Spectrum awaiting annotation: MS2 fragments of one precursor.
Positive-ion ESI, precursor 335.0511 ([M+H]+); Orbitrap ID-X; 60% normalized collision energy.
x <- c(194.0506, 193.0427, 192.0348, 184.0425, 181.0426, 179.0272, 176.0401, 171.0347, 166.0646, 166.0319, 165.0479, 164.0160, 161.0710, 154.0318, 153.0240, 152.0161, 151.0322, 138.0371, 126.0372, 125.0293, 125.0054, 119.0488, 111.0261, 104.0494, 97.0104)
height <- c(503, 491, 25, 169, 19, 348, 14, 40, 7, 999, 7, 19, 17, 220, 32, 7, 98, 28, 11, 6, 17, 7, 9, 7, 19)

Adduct [M+H]+ -> M = 335.0511 - 1.0073 = 334.0438 Da
Candidates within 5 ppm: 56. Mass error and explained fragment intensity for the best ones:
C10H15ClN6OS2 +0.3 ppm, 100%
C9H15N6O2PS2 +0.8 ppm, 100%
C12H12F2N2O5S +1.0 ppm, 100%
C15H14N2O3S2 -2.3 ppm, 100%
Coverage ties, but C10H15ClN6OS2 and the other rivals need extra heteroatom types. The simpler C15H14N2O3S2 is right (-2.3 ppm; RDBE 10).
The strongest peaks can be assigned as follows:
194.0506 C9H10N2OS+, loss of C6H5O2S
193.0427 C9H9N2OS+, loss of C6H6O2S
179.0272 C8H7N2OS+, loss of C7H8O2S
151.0322 C7H7N2S+, loss of C8H8O3S
For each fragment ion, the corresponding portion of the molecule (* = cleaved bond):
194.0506 *Cc1nc2sc(C)c(C)c2c(=O)[nH]1
193.0427 *Cc1nc2sc(C)c(C)c2c(=O)[nH]1
179.0272 *c1nc2sc(C)c(C)c2c(=O)[nH]1
The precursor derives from 5,6-dimethyl-2-[(phenylsulfonyl)methyl]thieno[2,3-d]pyrimidin-4(3H)-one (C15H14N2O3S2), SMILES Cc1sc2nc(CS(=O)(=O)c3ccccc3)[nH]c(=O)c2c1C.
